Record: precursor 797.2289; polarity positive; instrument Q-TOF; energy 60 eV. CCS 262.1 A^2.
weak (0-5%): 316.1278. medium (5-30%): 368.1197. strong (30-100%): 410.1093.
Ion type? [2M+Na]+. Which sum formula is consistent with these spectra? C20H16F3N3O2.
